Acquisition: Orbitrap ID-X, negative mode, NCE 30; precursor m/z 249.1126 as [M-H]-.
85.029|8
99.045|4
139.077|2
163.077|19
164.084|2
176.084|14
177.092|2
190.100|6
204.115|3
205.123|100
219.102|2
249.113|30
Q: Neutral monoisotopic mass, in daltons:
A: 250.1205
Q: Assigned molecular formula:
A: C14H18O4
Q: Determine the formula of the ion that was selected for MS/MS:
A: C14H17O4-
Q: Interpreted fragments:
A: 205.123 C13H17O2-, 204.115 C13H16O2-, 190.100 C12H14O2-, 176.084 C11H12O2-, 163.077 C10H11O2-, 99.045 C5H7O2-, 85.029 C4H5O2-
Q: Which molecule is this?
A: Trolox
Q: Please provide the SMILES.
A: Cc1c(C)c2c(c(C)c1O)CCC(C)(C(=O)O)O2
